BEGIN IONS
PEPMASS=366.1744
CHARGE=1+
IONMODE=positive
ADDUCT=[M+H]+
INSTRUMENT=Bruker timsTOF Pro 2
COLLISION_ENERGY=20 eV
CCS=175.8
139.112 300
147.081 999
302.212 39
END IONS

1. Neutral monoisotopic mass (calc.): 365.1661
2. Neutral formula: C19H27NO4S
3. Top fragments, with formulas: 147.081 C10H11O+; 139.112 C9H15O+
4. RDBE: 7
5. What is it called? 1-[2-(2,3-dihydro-1-benzofuran-5-yl)ethanesulfonyl]-3,3-dimethyl-2-(oxolan-2-yl)azetidine
6. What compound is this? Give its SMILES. CC1(C)CN(S(=O)(=O)CCc2ccc3c(c2)CCO3)C1C1CCCO1
